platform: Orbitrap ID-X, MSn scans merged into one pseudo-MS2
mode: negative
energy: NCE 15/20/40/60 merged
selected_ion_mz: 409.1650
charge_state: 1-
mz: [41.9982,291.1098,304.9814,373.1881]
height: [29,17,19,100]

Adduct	[M+Cl]-
Formula	C19H26N4O4
Fragments	373.1881 C19H25N4O4-; 41.9982 CNO-
Diagnostic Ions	41.9982 = cyanate
Smiles	COc1ccccc1N1CCC(NC(=O)CN2C(=O)NC(C)(C)C2=O)CC1
